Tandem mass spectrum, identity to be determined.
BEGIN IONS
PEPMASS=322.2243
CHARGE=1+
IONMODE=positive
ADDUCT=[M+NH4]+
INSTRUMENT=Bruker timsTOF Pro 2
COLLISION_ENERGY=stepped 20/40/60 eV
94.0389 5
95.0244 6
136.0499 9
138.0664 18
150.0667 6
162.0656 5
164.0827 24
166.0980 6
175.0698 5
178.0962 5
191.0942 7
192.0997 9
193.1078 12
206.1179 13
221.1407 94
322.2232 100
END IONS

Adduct [M+NH4]+ -> M = 322.2243 - 18.0338 = 304.1905 Da
Got 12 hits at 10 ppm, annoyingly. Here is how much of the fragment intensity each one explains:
C9H24N10S -0.5 ppm, 67%
C16H24N4O2 +1.8 ppm, 98%
C14H29N2O3P -3.6 ppm, 61%
C11H25ClN8 +4.6 ppm, 78%
C14H23F3N4 +9.8 ppm, 84%
The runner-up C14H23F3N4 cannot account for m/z 191.0942, which C16H24N4O2 explains as C9H11N4O+.
C16H24N4O2 (+1.8 ppm, RDBE 7) gives the best fit to the product ions.
Explained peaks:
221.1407 C11H17N4O+, loss of C5H11NO
193.1078 C9H13N4O+, loss of C7H15NO
191.0942 C9H11N4O+, loss of C7H17NO
166.0980 C8H12N3O+, loss of C8H16N2O
164.0827 C8H10N3O+, loss of C8H18N2O
Which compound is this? 1-(cyclohex-2-en-1-yl)-3-[(2R,3S)-2-(1,5-dimethyl-1H-pyrazol-4-yl)oxolan-3-yl]urea, C16H24N4O2, SMILES Cc1c(C2OCCC2NC(=O)NC2C=CCCC2)cnn1C.
